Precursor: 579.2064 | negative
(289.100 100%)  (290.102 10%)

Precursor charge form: [2M-H]-
Determine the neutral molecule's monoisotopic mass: 290.1067
What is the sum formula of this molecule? C15H15FN2O3
Which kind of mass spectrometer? Bruker timsTOF Pro 2
Collision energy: 20 eV
CCS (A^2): 231.2
